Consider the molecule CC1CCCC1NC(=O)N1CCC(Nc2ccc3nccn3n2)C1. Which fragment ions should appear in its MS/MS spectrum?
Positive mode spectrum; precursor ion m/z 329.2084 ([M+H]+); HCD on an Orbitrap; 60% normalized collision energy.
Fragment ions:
68.0493 15
70.0650 18
95.0602 11
96.0555 11
120.0556 45
135.0665 85
161.0459 8
161.0823 13
175.0981 29
176.0933 26
187.0981 16
204.1247 100
